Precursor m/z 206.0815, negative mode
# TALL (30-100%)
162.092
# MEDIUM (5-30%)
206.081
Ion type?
[M-H]-
exact_mass_neutral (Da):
207.0895
Empirical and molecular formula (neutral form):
C11H13NO3
What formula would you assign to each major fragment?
162.092 C10H12NO-
Sum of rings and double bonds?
6
Which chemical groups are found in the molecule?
carboxylic acid, pyridine
Annotated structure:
Cn1cc(C(=O)O)c2c(c1=O)CCCC2
Instrument:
Orbitrap ID-X
CE:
20% (normalized)
